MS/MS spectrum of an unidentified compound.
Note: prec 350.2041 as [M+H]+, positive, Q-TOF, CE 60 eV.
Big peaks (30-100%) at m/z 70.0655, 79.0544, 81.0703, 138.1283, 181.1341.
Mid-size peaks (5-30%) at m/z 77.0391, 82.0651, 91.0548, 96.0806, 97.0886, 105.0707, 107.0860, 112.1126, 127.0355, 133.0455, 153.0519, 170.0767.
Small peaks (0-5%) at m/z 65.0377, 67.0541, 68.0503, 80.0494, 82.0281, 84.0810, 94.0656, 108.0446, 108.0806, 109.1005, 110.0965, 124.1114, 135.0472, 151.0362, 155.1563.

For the [M+H]+ case the neutral comes to 350.2041 - 1.0073 = 349.1968 Da.
Taking C19H25F2N3O from the 28 candidates at 10 ppm (+0.7 ppm error, RDBE 8).
Taking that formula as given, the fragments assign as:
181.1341 C10H17N2O+, loss of C9H9F2N
138.1283 C9H16N+, loss of C10H10F2N2O
96.0806 C6H10N+, loss of C13H16F2N2O
81.0703 C6H9+, loss of C13H17F2N3O
79.0544 C6H7+, loss of C13H19F2N3O
77.0391 C6H5+, loss of C13H21F2N3O; phenyl
70.0655 C4H8N+, loss of C15H18F2N2O
Substructure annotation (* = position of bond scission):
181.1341 *C(=O)NC1CC2CCCC(C1)N2C
138.1283 *C1CC2CCCC(C1)N2C
96.0806 *C1CCCC(*)N1C
Candidate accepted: CN1C2CCCC1CC(NC(=O)NC1CC1c1cccc(F)c1F)C2, C19H25F2N3O.
